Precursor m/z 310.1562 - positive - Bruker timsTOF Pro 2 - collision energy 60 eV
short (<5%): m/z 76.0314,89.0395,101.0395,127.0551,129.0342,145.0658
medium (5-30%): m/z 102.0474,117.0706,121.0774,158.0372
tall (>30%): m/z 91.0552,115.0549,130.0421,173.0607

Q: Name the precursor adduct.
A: [M+H]+
Q: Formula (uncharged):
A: C18H19N3O2
Q: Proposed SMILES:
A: CCc1ccc2occ(C(=O)NC(C)c3nccc(C)n3)c2c1
